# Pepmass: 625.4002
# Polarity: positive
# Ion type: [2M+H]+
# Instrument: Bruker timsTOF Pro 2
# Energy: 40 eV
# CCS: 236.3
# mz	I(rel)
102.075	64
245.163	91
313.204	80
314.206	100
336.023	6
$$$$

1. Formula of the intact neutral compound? C18H24N4O
2. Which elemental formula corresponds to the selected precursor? C36H49N8O2+
3. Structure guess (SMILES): Cc1ccc2c(c1)C(NC(=O)NCCCn1ccnc1)C(C)C2
